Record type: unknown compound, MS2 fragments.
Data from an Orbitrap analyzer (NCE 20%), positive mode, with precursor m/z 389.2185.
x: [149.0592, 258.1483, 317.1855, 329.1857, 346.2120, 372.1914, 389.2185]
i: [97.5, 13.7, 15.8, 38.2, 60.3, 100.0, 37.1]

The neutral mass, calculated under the [M+H]+ assumption, is 389.2185 - 1.0073 = 388.2112 Da.
Exam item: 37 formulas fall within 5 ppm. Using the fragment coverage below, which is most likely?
C20H28N4O4 +0.4 ppm, 100%
C13H28N10O2S -1.3 ppm, 72%
C10H26F2N10O4 +1.5 ppm, 70%
C15H29ClN8O2 +2.6 ppm, 88%
Fragment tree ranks C20H28N4O4 first (+0.4 ppm, RDBE 9).
Can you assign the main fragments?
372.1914 C20H26N3O4+, loss of ammonia (H3N)
346.2120 C19H28N3O3+, loss of isocyanic acid (CHNO)
329.1857 C19H25N2O3+, loss of CH4N2O
317.1855 C18H25N2O3+, loss of C2H4N2O
149.0592 C9H9O2+, loss of C11H20N4O2
Here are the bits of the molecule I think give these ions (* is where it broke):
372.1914 *C(=O)NCCC(=O)NC12CCCC1N(C(=O)c1ccc(C)cc1OC)CC2
346.2120 *NCCC(=O)NC12CCCC1N(C(=O)c1ccc(C)cc1OC)CC2
329.1857 *CCC(=O)NC12CCCC1N(C(=O)c1ccc(C)cc1OC)CC2
317.1855 *CC(=O)NC12CCCC1N(C(=O)c1ccc(C)cc1OC)CC2
Our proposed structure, COc1cc(C)ccc1C(=O)N1CCC2(NC(=O)CCNC(N)=O)CCCC12, matches the formula C20H28N4O4.
